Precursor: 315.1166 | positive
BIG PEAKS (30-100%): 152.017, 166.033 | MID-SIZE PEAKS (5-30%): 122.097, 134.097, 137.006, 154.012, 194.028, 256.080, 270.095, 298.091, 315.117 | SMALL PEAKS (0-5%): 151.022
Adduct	[M+H]+
Neutral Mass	314.1089
Formula	C17H18N2O2S
Smiles	Cc1cccc(N(C)C(=O)c2ccccc2SCC(N)=O)c1
Instrument	Bruker timsTOF Pro 2
Collision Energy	20 eV
Ccs	168.0
